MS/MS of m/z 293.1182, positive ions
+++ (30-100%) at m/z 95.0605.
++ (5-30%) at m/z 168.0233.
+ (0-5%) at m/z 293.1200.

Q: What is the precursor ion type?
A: [M+H]+
Q: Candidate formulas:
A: C13H22Cl2N2O (0.0 ppm), C12H16N6OS (+1.0 ppm), C11H21ClN4OS (-5.3 ppm); 34 CHNOPSFCl formulas within 10 ppm
Q: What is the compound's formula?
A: C12H16N6OS
Q: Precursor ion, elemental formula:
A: C12H17N6OS+
Q: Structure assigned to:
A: 1-(5-cyclopropyl-1,3,4-thiadiazol-2-yl)-3-methyl-3-[(1-methyl-1H-pyrazol-4-yl)methyl]urea
Q: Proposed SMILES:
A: CN(Cc1cnn(C)c1)C(=O)Nc1nnc(C2CC2)s1
Q: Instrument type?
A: Bruker timsTOF Pro 2
Q: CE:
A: 20 eV
Q: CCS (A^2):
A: 167.4
